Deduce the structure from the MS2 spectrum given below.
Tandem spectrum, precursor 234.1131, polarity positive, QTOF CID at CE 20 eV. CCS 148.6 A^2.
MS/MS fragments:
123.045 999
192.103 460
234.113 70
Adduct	[M+H-H2O]+
Neutral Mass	251.1158
Precursor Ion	C13H16NO3+
Fragments	192.103 C11H14NO2+, 123.045 C7H7O2+
Formula	C13H17NO4
Rdbe	6
Groups	carboxylic acid; amide; pyrrolidine; furan
Smiles	Cc1cc(C)c(C(=O)N2CCCC2CC(=O)O)o1
